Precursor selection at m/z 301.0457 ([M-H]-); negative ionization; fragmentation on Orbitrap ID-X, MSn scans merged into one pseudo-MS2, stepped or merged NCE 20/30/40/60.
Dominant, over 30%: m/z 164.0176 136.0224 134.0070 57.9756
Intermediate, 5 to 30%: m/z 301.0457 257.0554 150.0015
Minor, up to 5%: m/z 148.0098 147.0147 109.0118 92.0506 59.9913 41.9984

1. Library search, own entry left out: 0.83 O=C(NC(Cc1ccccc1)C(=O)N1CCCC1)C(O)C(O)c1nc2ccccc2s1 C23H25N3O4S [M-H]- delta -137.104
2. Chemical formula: C15H11FN2O2S
3. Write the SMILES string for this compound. O=C(Cn1c(=O)sc2ccccc21)Nc1cccc(F)c1
